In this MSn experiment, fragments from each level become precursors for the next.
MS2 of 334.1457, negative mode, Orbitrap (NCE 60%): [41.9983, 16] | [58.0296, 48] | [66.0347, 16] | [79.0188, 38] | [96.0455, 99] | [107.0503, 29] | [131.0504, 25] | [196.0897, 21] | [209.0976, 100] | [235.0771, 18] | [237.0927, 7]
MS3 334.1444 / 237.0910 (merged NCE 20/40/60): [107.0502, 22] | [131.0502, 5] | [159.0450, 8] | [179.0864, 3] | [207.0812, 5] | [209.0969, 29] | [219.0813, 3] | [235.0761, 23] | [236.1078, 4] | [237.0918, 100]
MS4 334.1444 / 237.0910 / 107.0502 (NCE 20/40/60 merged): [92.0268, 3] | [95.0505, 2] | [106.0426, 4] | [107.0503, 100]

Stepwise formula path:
C21H20NO3-, minus C5H7NO gives C16H13O2-, minus C9H6O gives C7H7O-
Adduct	[M-H]-
Formula	C21H21NO3
Smiles	Cc1ccc(O)c(C(CC(=O)NCc2ccco2)c2ccccc2)c1
Name	N-(furan-2-ylmethyl)-3-(2-hydroxy-5-methylphenyl)-3-phenylpropanamide
